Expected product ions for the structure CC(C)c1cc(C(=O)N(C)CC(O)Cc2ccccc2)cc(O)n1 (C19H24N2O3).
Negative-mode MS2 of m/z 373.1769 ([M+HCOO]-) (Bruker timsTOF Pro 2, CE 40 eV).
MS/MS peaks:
x = [91.056, 136.076, 179.119, 207.113, 217.098, 220.084, 235.108, 235.114];
int = [26, 15, 10, 23, 100, 12, 96, 18];
CCS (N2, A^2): 192.4
